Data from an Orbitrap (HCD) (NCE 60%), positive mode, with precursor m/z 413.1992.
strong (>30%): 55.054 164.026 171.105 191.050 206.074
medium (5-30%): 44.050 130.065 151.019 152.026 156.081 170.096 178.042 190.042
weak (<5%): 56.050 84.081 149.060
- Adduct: [M+H]+
- What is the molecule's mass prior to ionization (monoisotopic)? 412.1918
- What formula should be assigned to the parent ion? C24H30ClN2O2+
- Base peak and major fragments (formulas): 206.074 C12H13ClN+, 171.105 C12H13N+, 164.026 C9H7ClN+
- Any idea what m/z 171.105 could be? C12H13N+
- Going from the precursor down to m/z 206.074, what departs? C12H17NO2
- Informative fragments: 130.065 = indolylmethyl (quinolinium)
- Proposed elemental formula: C24H29ClN2O2
- Degree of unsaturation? 11
- Is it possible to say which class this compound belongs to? Indoles
- Which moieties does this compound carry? secondary amine; benzene ring; indole; aryl chloride
- Write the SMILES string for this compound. c1ccc(OCC2CC2)c(OCCNC(C)(C)Cc2c[nH]c3ccc(Cl)cc23)c1
